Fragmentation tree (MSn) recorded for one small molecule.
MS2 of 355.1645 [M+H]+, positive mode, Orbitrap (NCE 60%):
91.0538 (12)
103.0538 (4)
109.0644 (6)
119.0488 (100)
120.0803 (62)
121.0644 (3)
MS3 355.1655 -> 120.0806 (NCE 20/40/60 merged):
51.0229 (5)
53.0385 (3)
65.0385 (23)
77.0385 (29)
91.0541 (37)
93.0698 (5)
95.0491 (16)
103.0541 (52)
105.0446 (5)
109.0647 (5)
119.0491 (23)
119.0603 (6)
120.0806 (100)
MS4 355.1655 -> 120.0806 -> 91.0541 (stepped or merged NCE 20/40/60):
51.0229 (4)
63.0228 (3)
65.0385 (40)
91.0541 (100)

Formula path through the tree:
C20H23N2O4+ -(C12H13NO4)-> C8H10N+ -(CH3N)-> C7H7+
{"formula": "C20H22N2O4", "smiles": "COC(=O)C(Cc1ccccc1)NC(=O)CNC(=O)c1ccc(C)cc1"}
